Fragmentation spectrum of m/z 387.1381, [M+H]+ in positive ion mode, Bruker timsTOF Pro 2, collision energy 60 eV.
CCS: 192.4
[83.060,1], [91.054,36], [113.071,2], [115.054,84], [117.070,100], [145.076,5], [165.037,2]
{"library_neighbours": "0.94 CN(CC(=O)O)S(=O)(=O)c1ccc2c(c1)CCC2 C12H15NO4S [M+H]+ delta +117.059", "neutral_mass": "386.1300", "formula": "C20H22N2O4S", "fragments": "117.070 C9H9+; 115.054 C9H7+; 91.054 C7H7+", "rdbe": "11", "smiles": "O=C(Oc1ccccc1)N1CCN(S(=O)(=O)c2ccc3c(c2)CCC3)CC1"}
